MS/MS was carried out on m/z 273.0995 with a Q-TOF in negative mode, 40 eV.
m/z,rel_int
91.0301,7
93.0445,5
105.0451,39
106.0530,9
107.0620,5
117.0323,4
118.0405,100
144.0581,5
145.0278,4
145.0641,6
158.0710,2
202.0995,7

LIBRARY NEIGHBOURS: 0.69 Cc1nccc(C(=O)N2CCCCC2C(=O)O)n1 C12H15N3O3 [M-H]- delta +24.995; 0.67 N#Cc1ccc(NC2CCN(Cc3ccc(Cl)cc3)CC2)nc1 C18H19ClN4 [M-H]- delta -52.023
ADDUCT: [M-H]-
CANDIDATE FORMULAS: C13H14N4O3 (+0.7 ppm), C10H15FN4O4 (-3.5 ppm), C12H19ClN2O3 (-6.0 ppm); 26 CHNOPSFCl formulas within 10 ppm
FORMULA: C13H14N4O3
FRAGMENTS: 202.0995 C11H12N3O-; 118.0405 C6H4N3-
GROUPS: carboxylic acid; amide; piperidine; imidazole
SMILES: O=C(O)C1CCCCN1C(=O)c1cnc2cccnn12
